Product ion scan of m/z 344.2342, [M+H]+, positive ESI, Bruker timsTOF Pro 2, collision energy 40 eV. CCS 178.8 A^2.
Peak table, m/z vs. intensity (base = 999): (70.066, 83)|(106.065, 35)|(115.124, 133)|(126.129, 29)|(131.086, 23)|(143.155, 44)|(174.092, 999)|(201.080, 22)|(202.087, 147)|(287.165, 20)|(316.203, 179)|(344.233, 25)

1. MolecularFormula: C20H29N3O2
2. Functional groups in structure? amide, lactam, tertiary amine, benzene ring, pyrrolidine
3. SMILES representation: CCN(CC)C1CCN(C(=O)Cc2ccc(N3CCCC3=O)cc2)C1
